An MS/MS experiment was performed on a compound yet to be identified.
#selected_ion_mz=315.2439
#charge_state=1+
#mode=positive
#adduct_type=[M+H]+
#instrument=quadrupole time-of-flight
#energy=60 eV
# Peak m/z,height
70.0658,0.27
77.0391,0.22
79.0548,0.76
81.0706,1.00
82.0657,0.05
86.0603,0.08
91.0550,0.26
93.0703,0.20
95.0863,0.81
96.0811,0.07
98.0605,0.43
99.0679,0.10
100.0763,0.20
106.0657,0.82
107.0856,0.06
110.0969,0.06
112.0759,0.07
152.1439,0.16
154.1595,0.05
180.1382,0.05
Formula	C20H30N2O
Smiles	CC(C(=O)N1CCCC1CC1CCCC1)C(N)c1ccccc1
